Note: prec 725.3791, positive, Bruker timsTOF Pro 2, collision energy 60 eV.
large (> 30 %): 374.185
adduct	[2M+Na]+
formula	C21H25N3O2
precursor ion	C42H50N6NaO4+
